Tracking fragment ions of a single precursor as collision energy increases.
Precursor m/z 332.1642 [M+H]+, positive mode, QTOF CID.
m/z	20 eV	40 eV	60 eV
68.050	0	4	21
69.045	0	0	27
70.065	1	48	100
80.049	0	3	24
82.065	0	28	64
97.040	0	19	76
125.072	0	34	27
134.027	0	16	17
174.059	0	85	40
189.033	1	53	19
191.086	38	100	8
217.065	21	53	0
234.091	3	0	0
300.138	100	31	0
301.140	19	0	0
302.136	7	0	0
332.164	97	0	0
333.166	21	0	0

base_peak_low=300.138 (C13H22N3O3S+); base_peak_high=70.065 (C4H8N+)
{"fragments": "300.138 C13H22N3O3S+, 217.065 C8H13N2O3S+, 191.086 C7H15N2O2S+, 189.033 C6H9N2O3S+, 174.059 C7H12NO2S+, 134.027 C4H8NO2S+, 125.072 C6H9N2O+, 97.040 C4H5N2O+", "formula": "C14H25N3O4S", "smiles": "COC1CCCC1NC(=O)N1CCC(N2CCCS2(=O)=O)C1"}
